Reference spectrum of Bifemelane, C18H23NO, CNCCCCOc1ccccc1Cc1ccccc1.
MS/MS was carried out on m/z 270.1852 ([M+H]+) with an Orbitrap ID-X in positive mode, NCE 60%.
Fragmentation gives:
MAJOR (over 30%): m/z 44.049 [C2H6N+]; 86.096 [C5H12N+]; 91.054 [C7H7+]
MODERATE (5 to 30%): m/z 55.054 [C4H7+]; 107.049 [C7H7O+]
MINOR (up to 5%): m/z 58.065 [C3H8N+]; 165.070 [C13H9+]
